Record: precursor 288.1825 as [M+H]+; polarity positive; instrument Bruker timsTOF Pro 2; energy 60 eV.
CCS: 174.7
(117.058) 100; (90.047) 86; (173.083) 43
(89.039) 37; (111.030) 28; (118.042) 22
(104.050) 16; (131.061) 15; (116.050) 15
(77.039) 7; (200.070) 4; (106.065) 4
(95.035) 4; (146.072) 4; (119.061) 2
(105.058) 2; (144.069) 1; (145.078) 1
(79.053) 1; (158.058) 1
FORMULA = C15H21N5O
FRAGMENTS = 173.083 C9H9N4+; 117.058 C8H7N+; 90.047 C7H6+
NAME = 4-{[ethyl(propan-2-yl)amino]methyl}-N-(4H-1,2,4-triazol-3-yl)benzamide
SMILES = CCN(Cc1ccc(C(=O)Nc2nnc[nH]2)cc1)C(C)C
